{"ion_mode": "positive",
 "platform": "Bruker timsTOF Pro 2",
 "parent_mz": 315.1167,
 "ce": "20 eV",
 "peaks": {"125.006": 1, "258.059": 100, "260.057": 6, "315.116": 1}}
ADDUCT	[M+H]+
NEUTRAL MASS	314.1089
FORMULA	C17H18N2O2S
FRAGMENTS	258.059 C14H12NO2S+
SMILES	c1cc(C)c(NC(=O)c2sccc2C)cc1C(=O)NC1CC1
